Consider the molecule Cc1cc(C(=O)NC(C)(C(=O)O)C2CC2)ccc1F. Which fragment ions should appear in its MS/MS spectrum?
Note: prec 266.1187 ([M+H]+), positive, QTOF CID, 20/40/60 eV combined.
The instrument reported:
**abundant (above 30% of base peak)** 109.045 137.040
**less abundant (5-30%)** 83.029 84.081 154.067 220.113 266.119
**low abundance (below 5%)** 111.061
CCS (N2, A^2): 159.1
